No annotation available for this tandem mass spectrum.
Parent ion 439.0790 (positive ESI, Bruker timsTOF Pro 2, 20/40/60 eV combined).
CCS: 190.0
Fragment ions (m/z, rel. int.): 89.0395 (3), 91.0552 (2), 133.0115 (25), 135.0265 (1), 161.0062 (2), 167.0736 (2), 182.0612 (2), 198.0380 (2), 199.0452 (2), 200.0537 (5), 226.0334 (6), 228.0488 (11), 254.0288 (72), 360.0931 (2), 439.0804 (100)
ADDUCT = [M+H]+
FORMULA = C22H18N2O4S2
SMILES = Cc1ccc(S(C)(=O)=O)cc1NC(=O)c1sc(-c2ccco2)nc1-c1ccccc1
